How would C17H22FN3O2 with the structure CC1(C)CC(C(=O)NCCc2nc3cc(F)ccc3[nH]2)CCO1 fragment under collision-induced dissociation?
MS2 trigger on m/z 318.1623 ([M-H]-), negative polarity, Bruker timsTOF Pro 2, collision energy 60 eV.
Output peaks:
149.0522 100, 148.0446 39, 129.0459 15
161.0525 4, 114.0235 3, 178.0779 3
Collision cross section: 178.6
